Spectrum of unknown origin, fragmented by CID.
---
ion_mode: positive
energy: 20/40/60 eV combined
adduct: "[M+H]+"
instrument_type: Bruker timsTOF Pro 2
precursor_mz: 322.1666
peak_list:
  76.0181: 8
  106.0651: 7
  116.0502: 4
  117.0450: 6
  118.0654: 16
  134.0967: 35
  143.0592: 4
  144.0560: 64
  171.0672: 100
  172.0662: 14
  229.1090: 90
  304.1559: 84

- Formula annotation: C18H19N5O
- Can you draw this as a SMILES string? CC(CNc1ccccc1)NC(=O)c1cc(-n2cccn2)ccn1
